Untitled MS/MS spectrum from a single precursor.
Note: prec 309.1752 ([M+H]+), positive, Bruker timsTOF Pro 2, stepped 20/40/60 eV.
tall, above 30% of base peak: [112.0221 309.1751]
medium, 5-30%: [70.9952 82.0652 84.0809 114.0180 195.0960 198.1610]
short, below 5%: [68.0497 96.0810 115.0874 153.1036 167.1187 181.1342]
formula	C15H24N4OS
name	1-ethyl-3-{1-[(2-methyl-1,3-thiazol-5-yl)methyl]piperidin-4-yl}imidazolidin-2-one
smiles	CCN1CCN(C2CCN(Cc3cnc(C)s3)CC2)C1=O
